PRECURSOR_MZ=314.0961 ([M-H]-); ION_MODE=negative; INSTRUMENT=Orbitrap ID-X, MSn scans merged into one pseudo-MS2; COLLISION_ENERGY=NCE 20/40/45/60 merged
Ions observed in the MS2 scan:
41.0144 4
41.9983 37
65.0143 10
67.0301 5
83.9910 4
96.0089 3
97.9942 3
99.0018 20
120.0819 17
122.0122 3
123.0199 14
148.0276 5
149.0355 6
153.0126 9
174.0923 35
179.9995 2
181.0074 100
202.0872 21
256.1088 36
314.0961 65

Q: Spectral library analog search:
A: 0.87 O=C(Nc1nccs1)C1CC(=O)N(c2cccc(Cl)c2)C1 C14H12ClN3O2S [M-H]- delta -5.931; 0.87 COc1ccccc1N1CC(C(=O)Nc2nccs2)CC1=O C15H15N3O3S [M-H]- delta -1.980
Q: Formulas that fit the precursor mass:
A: C11H18ClN7S (+0.3 ppm), C15H19ClFNO3 (-1.2 ppm), C16H17N3O2S (-2.4 ppm), C10H22ClN3O4S (+4.5 ppm), C12H20ClF2NO4 (-4.8 ppm); 24 CHNOPSFCl formulas within 5 ppm
Q: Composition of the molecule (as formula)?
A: C16H17N3O2S
Q: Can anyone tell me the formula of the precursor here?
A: C16H16N3O2S-
Q: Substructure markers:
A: 41.9983 = cyanate
Q: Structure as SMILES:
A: Cc1cc(C)cc(N2CC(C(=O)Nc3nccs3)CC2=O)c1
